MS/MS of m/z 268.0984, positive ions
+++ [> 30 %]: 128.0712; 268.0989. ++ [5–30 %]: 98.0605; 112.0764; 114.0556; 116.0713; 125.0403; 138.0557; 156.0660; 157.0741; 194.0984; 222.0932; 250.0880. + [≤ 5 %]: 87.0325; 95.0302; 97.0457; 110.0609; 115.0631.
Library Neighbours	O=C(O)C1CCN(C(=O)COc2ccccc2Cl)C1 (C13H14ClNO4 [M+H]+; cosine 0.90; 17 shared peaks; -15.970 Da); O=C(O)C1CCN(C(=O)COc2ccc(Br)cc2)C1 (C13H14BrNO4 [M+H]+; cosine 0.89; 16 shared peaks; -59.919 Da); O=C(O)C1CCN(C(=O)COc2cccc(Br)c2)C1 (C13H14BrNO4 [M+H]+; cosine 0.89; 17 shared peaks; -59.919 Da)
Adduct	[M+H]+
Candidate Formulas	C13H14FNO4 (+1.6 ppm), C14H10FN5 (-3.4 ppm), C8H15ClFN5O2 (+4.8 ppm), C11H14ClN5O (+9.1 ppm), C10H14N5O2P (+9.8 ppm); 20 CHNOPSFCl formulas within 10 ppm
Formula	C13H14FNO4
Rdbe	7
Smiles	O=C(O)C1CCN(C(=O)COc2cccc(F)c2)C1
Instrument	Bruker timsTOF Pro 2
Collision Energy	20 eV
Ccs	159.3
